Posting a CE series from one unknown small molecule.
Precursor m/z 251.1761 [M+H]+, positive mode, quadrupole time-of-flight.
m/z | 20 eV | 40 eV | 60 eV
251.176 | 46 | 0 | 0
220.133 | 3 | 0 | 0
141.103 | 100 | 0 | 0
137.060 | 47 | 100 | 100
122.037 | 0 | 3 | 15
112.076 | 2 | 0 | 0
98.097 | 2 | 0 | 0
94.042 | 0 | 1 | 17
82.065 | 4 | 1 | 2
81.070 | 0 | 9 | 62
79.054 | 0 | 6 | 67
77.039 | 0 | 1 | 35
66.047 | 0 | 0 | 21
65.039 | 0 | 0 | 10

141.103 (C7H13N2O+) rules the low-energy spectrum, and 137.060 (C8H9O2+) rules the high-energy one.
{"formula": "C14H22N2O2", "smiles": "CCc1oc(C(=O)N2CCC(CNC)C2)cc1C"}
